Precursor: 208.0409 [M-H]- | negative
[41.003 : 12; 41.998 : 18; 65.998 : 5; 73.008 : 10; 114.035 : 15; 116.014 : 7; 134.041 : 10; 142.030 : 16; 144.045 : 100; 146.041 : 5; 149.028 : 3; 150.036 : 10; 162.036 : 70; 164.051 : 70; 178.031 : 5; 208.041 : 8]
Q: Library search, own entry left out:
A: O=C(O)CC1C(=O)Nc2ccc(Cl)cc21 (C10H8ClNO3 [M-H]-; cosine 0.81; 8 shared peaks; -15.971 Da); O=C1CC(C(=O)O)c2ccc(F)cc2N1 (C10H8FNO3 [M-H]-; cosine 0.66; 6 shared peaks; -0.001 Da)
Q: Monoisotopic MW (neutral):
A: 209.0488
Q: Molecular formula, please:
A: C10H8FNO3
Q: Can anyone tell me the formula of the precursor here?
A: C10H7FNO3-
Q: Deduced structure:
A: C1CC(=O)Nc2cc(F)c(C(=O)O)cc21
Q: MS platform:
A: Orbitrap ID-X, MSn scans merged into one pseudo-MS2
Q: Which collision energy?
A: NCE 20/30/40/60 merged
